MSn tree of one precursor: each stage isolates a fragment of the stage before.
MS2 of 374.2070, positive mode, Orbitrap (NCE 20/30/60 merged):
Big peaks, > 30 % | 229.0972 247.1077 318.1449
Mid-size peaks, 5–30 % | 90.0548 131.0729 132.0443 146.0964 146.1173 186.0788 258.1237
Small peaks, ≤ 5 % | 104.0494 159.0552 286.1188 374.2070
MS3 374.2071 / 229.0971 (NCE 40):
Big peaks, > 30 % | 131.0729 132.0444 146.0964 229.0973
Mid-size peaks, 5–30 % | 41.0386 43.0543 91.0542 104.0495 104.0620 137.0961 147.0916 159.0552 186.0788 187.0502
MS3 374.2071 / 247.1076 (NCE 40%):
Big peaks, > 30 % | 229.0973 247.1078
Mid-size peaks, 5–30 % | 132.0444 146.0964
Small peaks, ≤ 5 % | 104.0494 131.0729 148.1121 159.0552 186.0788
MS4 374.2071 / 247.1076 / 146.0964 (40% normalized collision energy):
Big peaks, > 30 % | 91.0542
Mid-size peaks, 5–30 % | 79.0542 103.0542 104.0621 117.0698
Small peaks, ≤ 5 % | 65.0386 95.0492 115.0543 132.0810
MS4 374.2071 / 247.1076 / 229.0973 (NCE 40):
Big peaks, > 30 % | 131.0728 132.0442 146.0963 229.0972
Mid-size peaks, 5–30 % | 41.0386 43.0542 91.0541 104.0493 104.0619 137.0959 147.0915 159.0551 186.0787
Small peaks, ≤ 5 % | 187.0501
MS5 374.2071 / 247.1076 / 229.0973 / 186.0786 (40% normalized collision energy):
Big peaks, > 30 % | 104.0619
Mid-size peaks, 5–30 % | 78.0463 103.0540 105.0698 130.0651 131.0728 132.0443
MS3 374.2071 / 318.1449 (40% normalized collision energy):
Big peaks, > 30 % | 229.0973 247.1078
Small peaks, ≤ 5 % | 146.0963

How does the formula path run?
C20H28N3O4+, minus C7H15NO2 gives C13H13N2O2+
C20H28N3O4+, minus C4H8 gives C16H20N3O4+
Precursor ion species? [M+H]+. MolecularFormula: C20H27N3O4. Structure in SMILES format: c1(-n2cc(O)c(C(=O)N(CC(=O)OC)C(C)CC)n2)ccc(C(C)C)cc1.
